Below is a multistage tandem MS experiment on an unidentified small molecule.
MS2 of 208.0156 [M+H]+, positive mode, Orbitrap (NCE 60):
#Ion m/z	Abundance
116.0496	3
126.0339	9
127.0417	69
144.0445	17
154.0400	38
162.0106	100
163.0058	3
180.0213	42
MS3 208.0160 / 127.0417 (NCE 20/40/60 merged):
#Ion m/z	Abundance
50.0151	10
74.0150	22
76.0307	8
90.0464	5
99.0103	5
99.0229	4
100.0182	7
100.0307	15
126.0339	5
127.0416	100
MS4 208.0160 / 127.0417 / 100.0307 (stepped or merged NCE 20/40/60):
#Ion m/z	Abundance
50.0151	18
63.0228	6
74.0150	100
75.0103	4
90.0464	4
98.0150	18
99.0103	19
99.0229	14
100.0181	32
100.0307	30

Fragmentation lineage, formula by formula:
C10H7ClNO2+, minus CH2ClO2 gives C9H5N+, minus CHN gives C8H4+
Suggest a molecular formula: C10H6ClNO2. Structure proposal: O=C(O)c1nc2ccccc2cc1Cl.
